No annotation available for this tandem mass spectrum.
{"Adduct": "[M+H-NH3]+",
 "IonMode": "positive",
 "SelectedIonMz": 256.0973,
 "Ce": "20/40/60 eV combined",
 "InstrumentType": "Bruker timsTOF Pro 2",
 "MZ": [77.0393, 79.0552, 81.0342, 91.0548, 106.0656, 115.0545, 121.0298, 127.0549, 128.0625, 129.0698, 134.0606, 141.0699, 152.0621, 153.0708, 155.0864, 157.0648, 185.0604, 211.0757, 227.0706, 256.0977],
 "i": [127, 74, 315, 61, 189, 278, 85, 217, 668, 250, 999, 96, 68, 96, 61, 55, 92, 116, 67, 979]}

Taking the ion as [M+H-NH3]+, the neutral mass is 256.0973 + 16.0193 = 272.1166 Da.
10 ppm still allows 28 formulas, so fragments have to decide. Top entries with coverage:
C15H16N2O3 +1.8 ppm, 100%
C10H17ClN6O +4.9 ppm, 85%
C9H17N6O2P +5.6 ppm, 100%
C13H13FN6 -7.3 ppm, 83%
C8H13FN8O2 +7.4 ppm, 100%
Tie-break: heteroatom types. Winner C15H16N2O3 (+1.8 ppm, RDBE 9); runner-up C9H17N6O2P needs more element kinds.
Fragment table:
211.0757 C14H11O2+, loss of formamide (or NH3 + CO) (CH3NO)
134.0606 C8H8NO+, loss of C7H6O2
106.0656 C7H8N+, loss of C8H6O3
81.0342 C5H5O+, loss of C10H9NO2
77.0393 C6H5+, loss of C9H9NO3; phenyl
Annotated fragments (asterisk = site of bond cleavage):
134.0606 *Cc1cccc(C(N)=O)c1
106.0656 *NCc1cccc(*)c1
81.0342 *Cc1ccco1
77.0393 *c1cccc(*)c1
What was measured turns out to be NC(=O)c1cccc(CNC(=O)CCc2ccco2)c1, i.e. C15H16N2O3.
